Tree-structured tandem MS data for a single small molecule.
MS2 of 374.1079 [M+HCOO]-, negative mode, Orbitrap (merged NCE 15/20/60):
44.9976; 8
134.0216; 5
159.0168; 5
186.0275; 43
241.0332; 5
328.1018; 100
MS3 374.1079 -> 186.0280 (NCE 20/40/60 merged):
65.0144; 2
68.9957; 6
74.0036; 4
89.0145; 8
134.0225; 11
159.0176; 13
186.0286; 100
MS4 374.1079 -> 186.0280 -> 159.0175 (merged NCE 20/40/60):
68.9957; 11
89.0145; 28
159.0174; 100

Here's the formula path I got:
C14H15F3N5O4- -(C7H12N2O4)-> C7H3F3N3- -(CHN)-> C6H2F3N2-
FORMULA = C13H14F3N5O2
SMILES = c1cc(C(F)(F)F)cc2nnc(CNC(=O)N3CCOCC3)n12
